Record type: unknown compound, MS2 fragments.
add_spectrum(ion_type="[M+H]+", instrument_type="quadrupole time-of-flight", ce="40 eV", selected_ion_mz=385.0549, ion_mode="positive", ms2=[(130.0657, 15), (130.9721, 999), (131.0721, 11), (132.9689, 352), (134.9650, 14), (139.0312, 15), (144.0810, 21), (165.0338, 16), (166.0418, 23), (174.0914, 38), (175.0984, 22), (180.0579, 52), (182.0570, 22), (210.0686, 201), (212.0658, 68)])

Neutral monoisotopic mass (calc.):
384.0466
Formula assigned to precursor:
C17H19Cl2N2O2S+
List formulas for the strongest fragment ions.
210.0686 C11H13ClNO+, 180.0579 C10H11ClN+, 174.0914 C11H12NO+, 130.9721 C5H4ClS+
Ion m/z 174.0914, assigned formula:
C11H12NO+
Lost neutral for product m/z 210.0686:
C6H6ClNOS
Anyone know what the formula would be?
C17H18Cl2N2O2S
rdbe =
9
Can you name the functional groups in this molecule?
amide, tertiary amine, benzene ring, morpholine, thiophene, aryl chloride
Best-matching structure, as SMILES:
c1cccc(Cl)c1C1CN(CC(=O)NCc2ccc(Cl)s2)CCO1
